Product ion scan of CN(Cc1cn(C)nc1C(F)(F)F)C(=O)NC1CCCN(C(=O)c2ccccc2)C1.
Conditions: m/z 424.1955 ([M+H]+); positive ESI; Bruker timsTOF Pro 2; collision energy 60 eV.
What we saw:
163.048 : 1000 | 105.034 : 386 | 77.039 : 104
CCS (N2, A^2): 191.3
